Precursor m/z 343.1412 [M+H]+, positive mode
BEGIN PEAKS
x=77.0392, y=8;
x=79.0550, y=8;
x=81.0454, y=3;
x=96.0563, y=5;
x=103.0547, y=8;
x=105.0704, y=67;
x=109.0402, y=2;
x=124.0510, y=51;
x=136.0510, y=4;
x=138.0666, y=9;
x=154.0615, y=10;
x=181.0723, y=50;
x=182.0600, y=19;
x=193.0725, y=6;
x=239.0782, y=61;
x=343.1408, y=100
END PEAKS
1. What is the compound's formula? C17H18N4O4
2. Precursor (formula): C17H19N4O4+
3. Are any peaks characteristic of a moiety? 77.0392 = phenyl
4. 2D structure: Cn1c(=O)c2c(ncn2CC(=O)OCCc2ccccc2)n(C)c1=O
5. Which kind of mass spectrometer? Bruker timsTOF Pro 2
6. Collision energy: stepped 20/40/60 eV
7. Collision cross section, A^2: 177.7
